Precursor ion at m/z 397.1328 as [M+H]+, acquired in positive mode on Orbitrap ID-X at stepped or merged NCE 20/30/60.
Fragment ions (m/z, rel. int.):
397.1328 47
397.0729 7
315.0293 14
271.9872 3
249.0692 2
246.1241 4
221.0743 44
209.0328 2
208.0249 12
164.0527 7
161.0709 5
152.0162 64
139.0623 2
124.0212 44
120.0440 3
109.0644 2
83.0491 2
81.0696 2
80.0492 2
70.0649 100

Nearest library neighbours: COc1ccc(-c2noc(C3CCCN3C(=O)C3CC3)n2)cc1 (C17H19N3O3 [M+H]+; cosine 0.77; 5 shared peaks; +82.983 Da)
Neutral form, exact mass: 396.1256
Candidate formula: C20H20N4O3S
Structurally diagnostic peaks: 70.0649 = pyrrolinium (proline/pyrrolidine immonium)
Putative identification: 1-{2-[3-(2-METHOXYPHENYL)-1,2,4-OXADIAZOL-5-YL]PYRROLIDIN-1-YL}-2-(PYRIDIN-4-YLSULFANYL)ETHAN-1-ONE
Structure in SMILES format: COc1ccccc1-c1noc(C2CCCN2C(=O)CSc2ccncc2)n1
